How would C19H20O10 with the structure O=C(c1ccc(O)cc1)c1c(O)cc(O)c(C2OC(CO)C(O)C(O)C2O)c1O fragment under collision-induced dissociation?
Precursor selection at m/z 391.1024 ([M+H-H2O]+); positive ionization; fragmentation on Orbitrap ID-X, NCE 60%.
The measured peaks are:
Mass	Relative intensity	ion
121.028	100	C7H5O2+
149.023	23	C8H5O3+
163.039	28	C9H7O3+
165.018	51	C8H5O4+
177.018	38	C9H5O4+
189.018	18	C10H5O4+
191.034	57	C10H7O4+
219.029	17	C11H7O5+
231.029	20	C12H7O5+
